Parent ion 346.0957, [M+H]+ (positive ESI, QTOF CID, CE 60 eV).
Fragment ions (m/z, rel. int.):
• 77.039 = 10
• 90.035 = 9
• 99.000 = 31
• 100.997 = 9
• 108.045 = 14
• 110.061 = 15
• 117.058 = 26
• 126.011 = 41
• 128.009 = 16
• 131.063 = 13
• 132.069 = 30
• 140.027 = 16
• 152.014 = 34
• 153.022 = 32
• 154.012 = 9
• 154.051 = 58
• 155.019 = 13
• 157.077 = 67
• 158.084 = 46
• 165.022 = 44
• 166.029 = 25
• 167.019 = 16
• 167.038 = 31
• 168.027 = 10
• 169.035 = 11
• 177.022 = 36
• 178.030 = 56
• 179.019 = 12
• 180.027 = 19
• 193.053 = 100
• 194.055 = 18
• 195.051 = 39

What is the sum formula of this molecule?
C17H16ClN3O3
Structure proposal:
n1(C)ccc(C(=O)OC(C)c2nc3cc(Cl)ccc3n2C)cc1=O
